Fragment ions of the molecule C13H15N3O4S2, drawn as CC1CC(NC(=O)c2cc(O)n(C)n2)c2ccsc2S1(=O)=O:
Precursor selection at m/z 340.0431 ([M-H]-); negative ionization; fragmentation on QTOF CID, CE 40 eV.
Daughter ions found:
82.996	100
97.041	55
116.052	4
125.035	6
135.032	4
140.053	5
146.957	40
178.032	13
178.036	3
183.011	2
198.986	6
234.033	7
276.076	8
Ion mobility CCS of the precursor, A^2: 183.5
